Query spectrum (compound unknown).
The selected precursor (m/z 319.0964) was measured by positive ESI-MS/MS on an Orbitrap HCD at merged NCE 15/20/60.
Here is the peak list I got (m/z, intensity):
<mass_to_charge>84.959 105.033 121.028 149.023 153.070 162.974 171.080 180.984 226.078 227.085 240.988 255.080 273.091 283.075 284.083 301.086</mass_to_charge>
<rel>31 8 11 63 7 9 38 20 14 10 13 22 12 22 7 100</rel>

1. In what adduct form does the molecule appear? [M+H]+
2. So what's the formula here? C20H14O4
3. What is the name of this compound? Fendizoic acid
4. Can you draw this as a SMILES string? c1(C(=O)c2ccc(O)c(-c3ccccc3)c2)ccccc1C(=O)O
